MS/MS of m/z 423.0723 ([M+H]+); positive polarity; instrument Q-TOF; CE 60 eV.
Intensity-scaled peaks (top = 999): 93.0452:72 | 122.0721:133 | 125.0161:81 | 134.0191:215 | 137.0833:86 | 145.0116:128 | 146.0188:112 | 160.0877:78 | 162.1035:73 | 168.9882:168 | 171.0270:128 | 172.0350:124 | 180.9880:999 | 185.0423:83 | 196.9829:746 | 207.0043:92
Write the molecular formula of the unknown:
C18H19ClN4O2S2
Which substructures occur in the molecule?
sulfonamide; benzene ring; thiophene; aryl chloride
Annotation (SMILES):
Cc1sc2ccc(Cl)cc2c1S(=O)(=O)NCc1nnc(C2CC2)n1C1CC1
